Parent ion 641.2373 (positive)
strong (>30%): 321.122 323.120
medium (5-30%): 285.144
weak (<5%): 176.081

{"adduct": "[2M+H]+", "formula": "C14H17ClN6O", "precursor_ion": "C28H35Cl2N12O2+", "groups": "piperidine, aryl chloride", "smiles": "O=c1[nH]ncc(N2CCC(c3nncn3C3CC3)CC2)c1Cl", "instrument": "Bruker timsTOF Pro 2", "collision_energy": "40 eV", "ccs": "231.5"}
